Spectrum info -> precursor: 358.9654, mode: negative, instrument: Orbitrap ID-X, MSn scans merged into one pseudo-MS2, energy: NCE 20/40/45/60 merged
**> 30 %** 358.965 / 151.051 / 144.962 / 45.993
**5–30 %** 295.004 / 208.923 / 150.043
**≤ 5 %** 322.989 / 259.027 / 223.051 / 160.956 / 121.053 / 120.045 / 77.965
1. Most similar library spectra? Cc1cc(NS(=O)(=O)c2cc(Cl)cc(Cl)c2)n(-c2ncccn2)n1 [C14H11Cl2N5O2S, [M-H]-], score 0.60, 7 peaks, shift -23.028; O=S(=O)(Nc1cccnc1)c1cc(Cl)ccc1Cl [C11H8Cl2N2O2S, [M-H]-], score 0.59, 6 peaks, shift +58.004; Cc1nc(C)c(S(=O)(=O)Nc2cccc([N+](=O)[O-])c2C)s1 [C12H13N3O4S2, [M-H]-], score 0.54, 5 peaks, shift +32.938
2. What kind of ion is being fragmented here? [M-H]-
3. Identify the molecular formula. C13H10Cl2N2O4S
4. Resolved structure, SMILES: Cc1cc([N+](=O)[O-])ccc1NS(=O)(=O)c1cc(Cl)ccc1Cl
